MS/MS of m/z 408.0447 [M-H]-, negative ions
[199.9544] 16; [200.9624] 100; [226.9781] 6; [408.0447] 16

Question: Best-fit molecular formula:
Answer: C19H18Cl3N3O
Question: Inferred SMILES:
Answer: O=c1[nH]c2cc(Cl)c(Cl)cc2n1C1CCN(Cc2ccc(Cl)cc2)CC1
Question: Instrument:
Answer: Orbitrap ID-X
Question: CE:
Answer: 45% (normalized)
